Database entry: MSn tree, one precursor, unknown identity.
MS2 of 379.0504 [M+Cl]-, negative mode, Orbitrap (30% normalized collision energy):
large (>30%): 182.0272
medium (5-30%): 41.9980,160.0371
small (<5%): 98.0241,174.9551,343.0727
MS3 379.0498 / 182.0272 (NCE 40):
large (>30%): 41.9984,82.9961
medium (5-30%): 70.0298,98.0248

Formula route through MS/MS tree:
C15H15ClF3N2O2S-, minus C7H7ClF3N gives C8H8NO2S-
Question: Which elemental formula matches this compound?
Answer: C15H15F3N2O2S
Question: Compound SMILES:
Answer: N(CC(C)(O)c1cccs1)C(=O)Nc1cccc(C(F)(F)F)c1
